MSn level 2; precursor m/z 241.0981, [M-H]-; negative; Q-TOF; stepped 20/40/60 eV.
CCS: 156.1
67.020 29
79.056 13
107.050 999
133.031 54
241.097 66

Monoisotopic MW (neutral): 242.1055. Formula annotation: C14H14N2O2. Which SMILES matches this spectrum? Cc1ccncc1NC(=O)Cc1cccc(O)c1.
